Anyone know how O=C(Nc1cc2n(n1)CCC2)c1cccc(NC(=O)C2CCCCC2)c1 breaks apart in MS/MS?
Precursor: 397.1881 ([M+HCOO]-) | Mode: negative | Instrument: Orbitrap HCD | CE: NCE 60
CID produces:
strong (>30%): 44.998
medium (5-30%): 92.050 126.092 148.051 202.123 241.109 351.182
weak (<5%): 41.998 146.035
